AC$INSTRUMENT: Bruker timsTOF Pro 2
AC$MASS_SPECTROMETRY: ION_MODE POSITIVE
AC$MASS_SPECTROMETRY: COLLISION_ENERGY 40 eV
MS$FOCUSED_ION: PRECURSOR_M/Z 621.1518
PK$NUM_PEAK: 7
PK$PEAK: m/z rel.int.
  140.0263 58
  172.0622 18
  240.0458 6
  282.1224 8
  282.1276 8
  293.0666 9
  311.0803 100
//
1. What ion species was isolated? [2M+H]+
2. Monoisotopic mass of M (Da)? 310.0720
3. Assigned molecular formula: C14H15ClN2O4
4. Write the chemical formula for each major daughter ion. 140.0263 C7H7ClN+
5. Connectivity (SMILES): O=C(O)CCNC(=O)C1CC(=O)N(c2ccc(Cl)cc2)C1
6. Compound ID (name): 3-{[1-(4-chlorophenyl)-5-oxopyrrolidin-3-yl]formamido}propanoic acid
